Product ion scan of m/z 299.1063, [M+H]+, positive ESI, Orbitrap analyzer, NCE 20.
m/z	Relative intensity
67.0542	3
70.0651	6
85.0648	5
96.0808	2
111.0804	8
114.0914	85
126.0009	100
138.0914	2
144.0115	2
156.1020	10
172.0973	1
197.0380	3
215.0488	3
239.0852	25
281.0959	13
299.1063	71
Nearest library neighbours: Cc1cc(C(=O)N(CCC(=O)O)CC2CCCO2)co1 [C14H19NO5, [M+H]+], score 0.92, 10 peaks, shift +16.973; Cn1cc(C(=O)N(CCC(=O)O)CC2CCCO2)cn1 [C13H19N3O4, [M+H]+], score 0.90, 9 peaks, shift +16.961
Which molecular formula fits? C13H18N2O4S
Annotate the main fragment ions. 281.0959 C13H17N2O3S+; 239.0852 C11H15N2O2S+; 156.1020 C8H14NO2+; 126.0009 C5H4NOS+; 114.0914 C6H12NO+
Q: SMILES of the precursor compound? Cc1nscc1C(=O)N(CCC(=O)O)CC1CCCO1
